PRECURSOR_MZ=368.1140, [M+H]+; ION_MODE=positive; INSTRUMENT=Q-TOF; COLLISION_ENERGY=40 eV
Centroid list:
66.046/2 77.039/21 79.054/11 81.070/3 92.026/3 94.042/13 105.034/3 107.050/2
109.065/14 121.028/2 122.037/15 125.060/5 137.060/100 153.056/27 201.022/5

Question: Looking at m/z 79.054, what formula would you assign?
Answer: C6H7+
Question: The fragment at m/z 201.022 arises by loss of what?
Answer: C7H12F3N
Question: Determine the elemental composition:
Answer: C15H20F3NO4S
Question: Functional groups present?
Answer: methoxy; sulfonamide; benzene ring; trifluoromethyl
Question: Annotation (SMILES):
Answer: COc1ccc(S(=O)(=O)NC2CCCC(C(F)(F)F)C2)cc1OC
